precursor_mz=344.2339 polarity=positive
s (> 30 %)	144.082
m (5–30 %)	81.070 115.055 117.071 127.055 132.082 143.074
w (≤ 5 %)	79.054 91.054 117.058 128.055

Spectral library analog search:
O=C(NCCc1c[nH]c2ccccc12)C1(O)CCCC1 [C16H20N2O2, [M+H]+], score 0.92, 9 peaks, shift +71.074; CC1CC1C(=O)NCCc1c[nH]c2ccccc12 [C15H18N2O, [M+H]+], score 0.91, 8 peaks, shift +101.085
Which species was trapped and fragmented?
[M+H]+
Formula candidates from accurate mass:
C12H31ClFN7O (+1.0 ppm), C17H30FN3O3 (-1.4 ppm), C20H29N3O2 (+1.9 ppm); 21 CHNOPSFCl formulas within 10 ppm
Which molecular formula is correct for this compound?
C20H29N3O2
Neutral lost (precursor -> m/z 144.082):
C10H20N2O2
Tentative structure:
CC(O)(CNC(=O)NCCc1c[nH]c2ccccc12)C1CCCCC1
Which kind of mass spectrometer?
Bruker timsTOF Pro 2
Which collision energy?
60 eV
Collision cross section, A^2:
180.8
